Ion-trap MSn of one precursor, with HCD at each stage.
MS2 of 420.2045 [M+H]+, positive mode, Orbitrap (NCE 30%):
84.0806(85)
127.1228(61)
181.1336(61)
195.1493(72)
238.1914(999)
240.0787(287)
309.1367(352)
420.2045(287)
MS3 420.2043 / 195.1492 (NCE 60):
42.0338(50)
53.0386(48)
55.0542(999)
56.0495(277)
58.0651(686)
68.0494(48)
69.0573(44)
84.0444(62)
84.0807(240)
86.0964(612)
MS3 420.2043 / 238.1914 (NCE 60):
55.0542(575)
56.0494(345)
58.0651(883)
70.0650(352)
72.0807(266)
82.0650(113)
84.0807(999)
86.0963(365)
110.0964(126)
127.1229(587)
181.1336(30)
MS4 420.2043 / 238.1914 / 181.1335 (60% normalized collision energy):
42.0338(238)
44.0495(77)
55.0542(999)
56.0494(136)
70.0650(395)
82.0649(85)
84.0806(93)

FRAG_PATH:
C22H31ClN3O3+, minus C11H12ClNO2 gives C11H19N2O+
C22H31ClN3O3+, minus C9H7ClO2 gives C13H24N3O+, minus C3H7N gives C10H17N2O+
Chemical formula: C22H30ClN3O3
Identify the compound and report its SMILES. COc1ccc(CC(=O)N2CCCN(C3CCN(CC4CC4)C3=O)CC2)cc1Cl
Which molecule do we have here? 3-{4-[2-(3-CHLORO-4-METHOXYPHENYL)ACETYL]-1,4-DIAZEPAN-1-YL}-1-(CYCLOPROPYLMETHYL)PYRROLIDIN-2-ONE
